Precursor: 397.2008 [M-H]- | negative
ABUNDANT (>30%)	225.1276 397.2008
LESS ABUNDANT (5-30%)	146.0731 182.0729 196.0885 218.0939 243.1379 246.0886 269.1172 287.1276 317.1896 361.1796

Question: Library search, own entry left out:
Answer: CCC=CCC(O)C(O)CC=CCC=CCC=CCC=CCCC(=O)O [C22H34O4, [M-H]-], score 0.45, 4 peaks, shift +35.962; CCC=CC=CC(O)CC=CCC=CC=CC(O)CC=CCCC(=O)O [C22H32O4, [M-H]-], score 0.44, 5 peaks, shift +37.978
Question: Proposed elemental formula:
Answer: C24H30O5
Question: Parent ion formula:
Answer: C24H29O5-
Question: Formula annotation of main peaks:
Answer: 361.1796 C24H25O3-, 317.1896 C23H25O-, 287.1276 C17H19O4-, 269.1172 C17H17O3-, 243.1379 C16H19O2-, 225.1276 C16H17O-, 196.0885 C14H12O-, 182.0729 C13H10O-
Question: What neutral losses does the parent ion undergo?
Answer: H4O2 (two waters) to 361.1796
Question: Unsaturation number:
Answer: 10
Question: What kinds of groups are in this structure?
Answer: carboxylic acid, alcohol, benzene ring, alkyne
Question: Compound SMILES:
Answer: CC#CCC(C)C(O)C=CC1C(O)CC2Oc3c(CCCC(=O)O)cccc3C21
Question: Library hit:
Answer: beraprost
Question: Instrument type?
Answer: Orbitrap ID-X, MSn scans merged into one pseudo-MS2
Question: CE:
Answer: stepped or merged NCE 20/30/40/60
